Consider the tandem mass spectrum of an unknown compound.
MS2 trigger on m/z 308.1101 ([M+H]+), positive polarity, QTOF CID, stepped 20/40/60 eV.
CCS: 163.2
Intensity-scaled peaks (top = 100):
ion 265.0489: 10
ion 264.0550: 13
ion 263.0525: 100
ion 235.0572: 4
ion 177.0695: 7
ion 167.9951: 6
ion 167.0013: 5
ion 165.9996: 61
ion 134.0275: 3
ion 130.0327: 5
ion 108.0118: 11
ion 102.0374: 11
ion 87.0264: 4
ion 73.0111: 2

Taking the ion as [M+H]+, the neutral mass is 308.1101 - 1.0073 = 307.1028 Da.
Of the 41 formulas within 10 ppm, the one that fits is C11H21N3O3S2 (+1.3 ppm, RDBE 3).
Annotated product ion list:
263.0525 C9H15N2O3S2+, loss of dimethylamine or ethylamine (C2H7N)
177.0695 C6H13N2O2S+, loss of C5H9NOS
130.0327 C5H8NOS+, loss of C6H14N2O2S
108.0118 C2H6NO2S+, loss of C9H16N2OS
102.0374 C4H8NS+, loss of C7H14N2O3S
Explained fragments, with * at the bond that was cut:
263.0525 *S(=O)(=O)N1CCCC1C(=O)N1CCSCC1
177.0695 *C1CCCN1S(=O)(=O)N(C)C
130.0327 *C(=O)N1CCSCC1
108.0118 *S(=O)(=O)N(C)C
Name: N,N-dimethyl-2-(thiomorpholine-4-carbonyl)pyrrolidine-1-sulfonamide; Formula: C11H21N3O3S2; SMILES: CN(C)S(=O)(=O)N1CCCC1C(=O)N1CCSCC1
